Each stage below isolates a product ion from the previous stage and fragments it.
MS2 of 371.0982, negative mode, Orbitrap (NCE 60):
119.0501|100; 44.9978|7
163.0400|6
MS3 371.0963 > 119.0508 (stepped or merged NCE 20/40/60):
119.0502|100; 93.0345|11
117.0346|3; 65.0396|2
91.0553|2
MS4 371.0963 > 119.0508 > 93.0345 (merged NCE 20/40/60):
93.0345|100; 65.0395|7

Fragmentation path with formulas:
C16H19O10- -(C8H12O9)-> C8H7O- -(C2H2)-> C6H5O-
{"adduct": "[M+HCOO]-", "formula": "C15H18O8", "name": "4-O-beta-D-glucosyl-4-coumaric acid", "smiles": "O=C(O)C=Cc1ccc(OC2OC(CO)C(O)C(O)C2O)cc1", "reported_from": "Ribes rubrum, Ribes nigrum, Picea abies, among others"}
